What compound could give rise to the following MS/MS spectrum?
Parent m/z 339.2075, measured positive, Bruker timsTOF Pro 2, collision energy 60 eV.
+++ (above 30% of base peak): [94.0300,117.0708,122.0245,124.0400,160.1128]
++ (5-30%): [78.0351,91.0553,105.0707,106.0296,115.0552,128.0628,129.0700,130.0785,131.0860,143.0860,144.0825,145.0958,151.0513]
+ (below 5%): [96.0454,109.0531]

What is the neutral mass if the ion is [M+H]+? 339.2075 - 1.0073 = 338.2002 Da.
Formula: C21H26N2O2, +2.4 ppm, RDBE 10 (one of 30 candidates at 10 ppm).
Candidate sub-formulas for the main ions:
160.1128 C11H14N+, loss of C10H13NO2
128.0628 C10H8+, loss of C11H19N2O2
124.0400 C6H6NO2+, loss of C15H21N
122.0245 C6H4NO2+, loss of C15H23N
117.0708 C9H9+, loss of C12H18N2O2
115.0552 C9H7+, loss of C12H20N2O2
106.0296 C6H4NO+, loss of C15H23NO
94.0300 C5H4NO+, loss of C16H23NO
91.0553 C7H7+, loss of C14H20N2O2; benzyl/tropylium
Matched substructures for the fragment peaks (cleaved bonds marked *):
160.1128 *N1CCC(c2ccccc2)C1C
124.0400 *Oc1ccc(C(*)=O)cn1
122.0245 *Oc1ccc(C(*)=O)cn1
94.0300 *Oc1ccc(*)cn1
The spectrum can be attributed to 5-(2-methyl-3-phenylpyrrolidine-1-carbonyl)-2-(2-methylpropoxy)pyridine, C21H26N2O2, CC(C)COc1ccc(C(=O)N2CCC(c3ccccc3)C2C)cn1.
